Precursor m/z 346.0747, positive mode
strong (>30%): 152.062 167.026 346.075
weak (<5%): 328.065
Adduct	[M+H]+
Candidate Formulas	C12H14Cl2FN7 (+0.7 ppm), C17H13ClFN3O2 (-1.8 ppm), C18H8FN5O2 (+3.5 ppm), C14H13F2NO7 (+4.1 ppm); 46 CHNOPSFCl formulas within 5 ppm
Formula	C17H13ClFN3O2
Precursor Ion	C17H14ClFN3O2+
Smiles	O=C(Nc1n[nH]c2ccc(F)cc12)C1CCOc2ccc(Cl)cc21
Instrument	Orbitrap ID-X
Collision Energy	20% (normalized)
